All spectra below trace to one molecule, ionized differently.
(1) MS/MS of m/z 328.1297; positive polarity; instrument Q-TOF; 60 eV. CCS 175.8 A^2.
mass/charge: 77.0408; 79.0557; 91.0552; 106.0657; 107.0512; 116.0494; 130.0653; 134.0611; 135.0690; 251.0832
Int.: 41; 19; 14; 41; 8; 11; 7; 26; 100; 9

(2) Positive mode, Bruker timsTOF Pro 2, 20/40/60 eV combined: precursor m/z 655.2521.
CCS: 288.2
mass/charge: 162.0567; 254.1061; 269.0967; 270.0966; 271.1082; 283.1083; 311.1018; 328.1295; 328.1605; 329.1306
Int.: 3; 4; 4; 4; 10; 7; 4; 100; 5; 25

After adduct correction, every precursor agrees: 327.1224 from 328.1297 as [M+H]+, 327.1224 from 655.2521 as [2M+H]+.
What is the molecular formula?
C17H17N3O4
Fragmentation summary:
from the [M+H]+ precursor, 135.0690 C8H9NO+; 134.0611 C8H8NO+; 106.0657 C7H8N+; 79.0557 C6H7+; 77.0408 C6H5+
What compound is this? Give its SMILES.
NC(=O)COc1ccc(NC(=O)c2cc(C3CC3)[nH]c(=O)c2)cc1
